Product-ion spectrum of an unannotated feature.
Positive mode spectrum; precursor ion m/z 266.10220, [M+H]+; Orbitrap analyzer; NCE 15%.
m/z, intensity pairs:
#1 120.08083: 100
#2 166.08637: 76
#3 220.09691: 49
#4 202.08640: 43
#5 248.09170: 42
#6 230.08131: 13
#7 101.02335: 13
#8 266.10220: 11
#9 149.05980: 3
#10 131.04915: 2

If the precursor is [M+H]+, then M = 266.10220 - 1.0073 = 265.0949 Da.
Note: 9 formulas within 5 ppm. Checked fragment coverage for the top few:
C13H15NO5 -0.4 ppm, 96%
C11H17F2NO2S +0.4 ppm, 86%
C7H16N5O4P +3.5 ppm, 57%
Peak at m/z 202.08640: consistent with C12H12NO2+ from C13H15NO5, impossible for C11H17F2NO2S.
Note: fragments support C13H15NO5 best. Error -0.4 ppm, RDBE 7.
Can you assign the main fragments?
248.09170 C13H14NO4+, loss of water (H2O)
230.08131 C13H12NO3+, loss of two waters (H4O2)
220.09691 C12H14NO3+, loss of formic acid (or H2O + CO) (CH2O2)
202.08640 C12H12NO2+, loss of CH4O3
166.08637 C9H12NO2+, loss of C4H4O3
120.08083 C8H10N+, loss of C5H6O5; phenylalanine immonium
101.02335 C4H5O3+, loss of C9H11NO2
What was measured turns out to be O=C(O)CCC(=O)NC(Cc1ccccc1)C(=O)O, i.e. C13H15NO5.
Stereochemistry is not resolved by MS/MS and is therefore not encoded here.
